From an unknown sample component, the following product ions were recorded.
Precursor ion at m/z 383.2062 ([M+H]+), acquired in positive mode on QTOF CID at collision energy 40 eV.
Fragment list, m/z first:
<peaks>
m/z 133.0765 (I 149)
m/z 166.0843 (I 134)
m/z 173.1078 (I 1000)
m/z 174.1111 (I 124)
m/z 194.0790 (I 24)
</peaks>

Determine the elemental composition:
C19H25F3N4O
Best-matching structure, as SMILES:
Cn1c(C(C)(C)NC(=O)C2CCCN(CC(F)(F)F)C2)nc2ccccc21
Record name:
N-[2-(1-methyl-1H-1,3-benzodiazol-2-yl)propan-2-yl]-1-(2,2,2-trifluoroethyl)piperidine-3-carboxamide
